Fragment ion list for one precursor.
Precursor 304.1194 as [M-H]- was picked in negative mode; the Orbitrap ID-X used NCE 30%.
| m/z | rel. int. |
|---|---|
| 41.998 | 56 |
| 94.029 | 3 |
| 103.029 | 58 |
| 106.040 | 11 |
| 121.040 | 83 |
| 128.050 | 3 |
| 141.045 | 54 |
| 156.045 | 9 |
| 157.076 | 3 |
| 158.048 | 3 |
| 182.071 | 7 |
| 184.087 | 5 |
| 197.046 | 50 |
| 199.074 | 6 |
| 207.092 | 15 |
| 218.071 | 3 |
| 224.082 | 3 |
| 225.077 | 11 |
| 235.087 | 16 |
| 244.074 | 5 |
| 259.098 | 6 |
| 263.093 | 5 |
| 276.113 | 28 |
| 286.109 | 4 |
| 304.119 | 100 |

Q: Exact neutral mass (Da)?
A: 305.1277
Q: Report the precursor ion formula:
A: C17H14N5O-
Q: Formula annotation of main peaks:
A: 197.046 C10H5N4O-, 141.045 C9H5N2-, 121.040 C6H5N2O-, 103.029 C6H3N2-, 41.998 CNO-
Q: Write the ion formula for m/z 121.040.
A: C6H5N2O-
Q: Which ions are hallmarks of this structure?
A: 41.998 = cyanate
Q: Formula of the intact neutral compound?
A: C17H15N5O
Q: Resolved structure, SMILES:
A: Cc1cn(-c2ccccc2)nc1C=NNC(=O)c1ccncc1
Q: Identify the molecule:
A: N'-[(4-methyl-1-phenyl-1H-pyrazol-3-yl)methylene]isonicotinohydrazide
